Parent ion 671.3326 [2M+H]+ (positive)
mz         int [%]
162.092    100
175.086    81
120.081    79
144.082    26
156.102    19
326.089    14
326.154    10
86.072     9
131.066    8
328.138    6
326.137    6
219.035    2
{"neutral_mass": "335.1634", "formula": "C20H21N3O2", "groups": "amide; secondary amine; benzene ring", "smiles": "CC(=O)Nc1cccc(C(C)NCc2cc(-c3ccccc3)on2)c1", "instrument": "Bruker timsTOF Pro 2", "collision_energy": "60 eV", "ccs": "256.9"}
